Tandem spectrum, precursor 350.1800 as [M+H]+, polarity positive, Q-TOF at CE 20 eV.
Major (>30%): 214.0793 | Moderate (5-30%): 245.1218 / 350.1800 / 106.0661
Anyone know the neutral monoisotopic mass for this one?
349.1714
Which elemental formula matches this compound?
C17H21F2N5O
What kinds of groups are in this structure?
amide; pyridine; pyrazole
Enter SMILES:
CC1CC(C(F)F)n2ncc(C(=O)N(C)C(C)c3cccnc3)c2N1
